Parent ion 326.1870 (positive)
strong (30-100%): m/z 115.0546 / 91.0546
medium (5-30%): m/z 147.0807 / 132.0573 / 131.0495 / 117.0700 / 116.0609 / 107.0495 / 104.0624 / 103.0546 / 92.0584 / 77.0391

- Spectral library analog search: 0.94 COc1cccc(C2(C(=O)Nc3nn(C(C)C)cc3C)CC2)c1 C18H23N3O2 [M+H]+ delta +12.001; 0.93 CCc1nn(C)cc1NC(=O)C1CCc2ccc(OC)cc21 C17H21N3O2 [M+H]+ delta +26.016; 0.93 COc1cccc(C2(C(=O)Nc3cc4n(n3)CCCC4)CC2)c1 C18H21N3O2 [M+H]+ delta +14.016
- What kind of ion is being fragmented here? [M+H]+
- Mass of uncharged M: 325.1790
- What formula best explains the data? C19H23N3O2
- Fragment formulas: 132.0573 C7H6N3+, 115.0546 C9H7+, 91.0546 C7H7+
- Propose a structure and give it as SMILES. COc1cccc(C2(C(=O)N3CCCC(c4ccn[nH]4)C3)CC2)c1
- Instrument: Bruker timsTOF Pro 2
- Which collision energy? 60 eV
- Collision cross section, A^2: 175.1
